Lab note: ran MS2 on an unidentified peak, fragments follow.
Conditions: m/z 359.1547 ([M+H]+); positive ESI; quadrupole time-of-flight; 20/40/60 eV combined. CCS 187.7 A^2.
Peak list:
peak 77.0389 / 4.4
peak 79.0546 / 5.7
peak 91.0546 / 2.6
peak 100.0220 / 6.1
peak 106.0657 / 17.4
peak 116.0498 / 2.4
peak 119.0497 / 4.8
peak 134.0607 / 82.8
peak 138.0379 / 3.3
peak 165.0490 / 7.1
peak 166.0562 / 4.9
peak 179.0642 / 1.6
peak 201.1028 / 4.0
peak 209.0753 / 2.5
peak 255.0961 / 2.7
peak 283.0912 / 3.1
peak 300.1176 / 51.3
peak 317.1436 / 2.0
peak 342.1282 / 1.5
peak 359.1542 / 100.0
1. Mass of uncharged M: 358.1463
2. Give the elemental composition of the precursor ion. C18H23N4O2S+
3. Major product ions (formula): 300.1176 C16H18N3OS+, 134.0607 C8H8NO+, 106.0657 C7H8N+
4. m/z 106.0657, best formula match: C7H8N+
5. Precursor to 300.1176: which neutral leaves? C2H5NO
6. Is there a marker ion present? 77.0389 = phenyl
7. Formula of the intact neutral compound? C18H22N4O2S
8. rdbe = 10
9. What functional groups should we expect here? amide; tertiary amine; benzene ring; pyrrolidine; thiazole
10. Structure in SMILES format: CC(=O)NC1(c2nc(C)cs2)CCN(Cc2cccc(C(N)=O)c2)C1
